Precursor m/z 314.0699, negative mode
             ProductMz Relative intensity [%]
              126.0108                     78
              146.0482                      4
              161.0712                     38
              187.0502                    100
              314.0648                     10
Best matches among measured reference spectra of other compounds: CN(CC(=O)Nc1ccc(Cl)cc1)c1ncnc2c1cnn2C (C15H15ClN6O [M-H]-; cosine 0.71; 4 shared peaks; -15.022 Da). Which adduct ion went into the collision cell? [M-H]-. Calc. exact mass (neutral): 315.0775. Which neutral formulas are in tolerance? C16H14ClN3O2 (-0.9 ppm), C9H13F4N5OS (-1.6 ppm), C11H15Cl2N7 (+1.8 ppm), C12H15FN3O4P (-3.9 ppm), C9H11ClFN9O (+4.0 ppm); 24 CHNOPSFCl formulas within 5 ppm. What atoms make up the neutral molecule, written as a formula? C16H14ClN3O2. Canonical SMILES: CN1C(=O)Cc2cc(NC(=O)Nc3cccc(Cl)c3)ccc21. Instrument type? Orbitrap ID-X. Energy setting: 30% (normalized).
